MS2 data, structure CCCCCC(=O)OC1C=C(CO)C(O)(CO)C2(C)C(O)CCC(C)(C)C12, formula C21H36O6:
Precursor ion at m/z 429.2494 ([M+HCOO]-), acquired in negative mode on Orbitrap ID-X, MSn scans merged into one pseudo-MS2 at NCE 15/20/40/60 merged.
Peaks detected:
115.0762 : 100,
383.2414 : 27,
44.9978 : 3
